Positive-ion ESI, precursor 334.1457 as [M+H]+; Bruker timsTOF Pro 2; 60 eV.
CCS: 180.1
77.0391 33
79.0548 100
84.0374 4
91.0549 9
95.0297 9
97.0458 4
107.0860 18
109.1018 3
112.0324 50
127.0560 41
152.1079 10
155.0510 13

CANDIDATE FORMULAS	C18H20FNO4 (+2.4 ppm), C13H20F5NO3 (+6.3 ppm), C13H26F3NOS2 (-7.1 ppm); 50 CHNOPSFCl formulas within 10 ppm
FORMULA	C18H20FNO4
PRECURSOR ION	C18H21FNO4+
FRAGMENTS	127.0560 C7H8FO+; 112.0324 C6H5FO+; 77.0391 C6H5+
GROUPS	carboxylic acid, amide, methoxy, benzene ring, aryl fluoride
SMILES	COc1ccc(C(NC(=O)C2CC3C=CC2CC3)C(=O)O)cc1F
